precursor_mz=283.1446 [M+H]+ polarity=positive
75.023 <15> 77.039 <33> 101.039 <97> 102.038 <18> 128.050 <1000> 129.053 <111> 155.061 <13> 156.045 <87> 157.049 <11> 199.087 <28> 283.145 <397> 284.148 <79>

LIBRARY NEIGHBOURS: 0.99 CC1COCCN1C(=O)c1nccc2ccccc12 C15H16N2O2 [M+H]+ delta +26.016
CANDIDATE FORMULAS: C11H24Cl2N4 (-1.7 ppm), C17H18N2O2 (+1.8 ppm), C15H23O3P (-4.1 ppm); 22 CHNOPSFCl formulas within 10 ppm
FORMULA: C17H18N2O2
SMILES: O=C(c1nccc2ccccc12)N1CCOC2CCCC21
NAME: 1-{octahydrocyclopenta[b][1,4]oxazine-4-carbonyl}isoquinoline
INSTRUMENT: Bruker timsTOF Pro 2
COLLISION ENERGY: 20/40/60 eV combined
CCS: 164.2
